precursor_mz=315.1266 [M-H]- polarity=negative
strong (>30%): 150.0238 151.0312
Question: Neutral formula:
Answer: C16H17FN4O2
Question: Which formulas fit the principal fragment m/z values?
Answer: 151.0312 C7H4FN2O-; 150.0238 C7H3FN2O-
Question: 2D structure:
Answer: c1(NC2CCOC2c2nccn2CC)nc2cc(F)ccc2o1
Question: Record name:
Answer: N-[(2S,3S)-2-(1-ethyl-1H-imidazol-2-yl)oxolan-3-yl]-5-fluoro-1,3-benzoxazol-2-amine
Question: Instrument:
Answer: Bruker timsTOF Pro 2
Question: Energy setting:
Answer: 40 eV
Question: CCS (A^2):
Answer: 172.1
